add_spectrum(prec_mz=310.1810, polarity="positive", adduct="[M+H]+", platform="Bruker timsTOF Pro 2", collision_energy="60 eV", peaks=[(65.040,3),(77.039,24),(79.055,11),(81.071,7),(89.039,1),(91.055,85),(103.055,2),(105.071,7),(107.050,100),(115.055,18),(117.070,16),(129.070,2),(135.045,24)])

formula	C20H23NO2
fragments	135.045 C8H7O2+; 115.055 C9H7+; 107.050 C7H7O+; 91.055 C7H7+; 77.039 C6H5+
diagnostic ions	91.055 = benzyl/tropylium, 77.039 = phenyl
smiles	CC1(c2ccccc2)CCC(NCc2ccc(C(=O)O)cc2)C1
name	4-{[(3-methyl-3-phenylcyclopentyl)amino]methyl}benzoic acid
